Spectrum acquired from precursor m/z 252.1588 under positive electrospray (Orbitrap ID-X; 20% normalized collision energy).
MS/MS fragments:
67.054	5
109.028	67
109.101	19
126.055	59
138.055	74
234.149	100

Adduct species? [M+H]+
What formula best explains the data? C14H21NO3
Best-matching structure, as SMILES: Cc1ccc(C(=O)NCC2(O)CCCCCC2)o1
